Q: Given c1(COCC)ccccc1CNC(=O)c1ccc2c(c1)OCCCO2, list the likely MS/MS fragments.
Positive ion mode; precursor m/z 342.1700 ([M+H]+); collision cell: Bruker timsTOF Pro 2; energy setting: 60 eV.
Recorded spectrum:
	149.0239 : 100 [C8H5O3+]
	121.0287 : 94 [C7H5O2+]
	177.0553 : 90 [C10H9O3+]
	137.0238 : 63 [C7H5O3+]
	107.0129 : 56 [C6H3O2+]
	93.0699 : 39 [C7H9+]
	77.0385 : 33 [C6H5+]
	91.0544 : 23 [C7H7+]
	109.0284 : 20 [C6H5O2+]
	136.0159 : 19 [C7H4O3+]
	105.0698 : 18 [C8H9+]
	103.0545 : 14 [C8H7+]
CCS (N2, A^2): 184.3
